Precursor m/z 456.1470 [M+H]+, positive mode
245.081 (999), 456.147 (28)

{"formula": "C24H25NO6S", "fragments": "245.081 C14H13O4+", "class": "Organic acids and derivatives / Carboxylic acids and derivatives", "name": "EiM07-29140", "smiles": "Cc1c(CCC(=O)NC(CSCc2ccccc2)C(=O)O)c(=O)oc2c(C)c(O)ccc12", "instrument": "Orbitrap ID-X", "collision_energy": "NCE 15"}
